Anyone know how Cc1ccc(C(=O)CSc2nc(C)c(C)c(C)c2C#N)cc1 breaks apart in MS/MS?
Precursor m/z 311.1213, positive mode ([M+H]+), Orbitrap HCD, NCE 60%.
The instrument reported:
(62.0183, 32) (79.0210, 35) (79.0540, 116)(C6H7+) (91.0540, 236)(C7H7+) (103.0540, 54)(C8H7+) (105.0697, 999)(C8H9+) (109.0646, 111) (118.0649, 42)(C8H8N+) (119.0490, 711)(C8H7O+) (119.0600, 171) (145.0758, 55)(C9H9N2+) (147.0914, 38)(C9H11N2+) (163.0865, 49) (178.0559, 107)(C9H10N2S+) (179.0638, 55)(C9H11N2S+) (191.0637, 285)(C10H11N2S+) (192.0714, 98)(C10H12N2S+) (293.1109, 62)(C18H17N2S+)
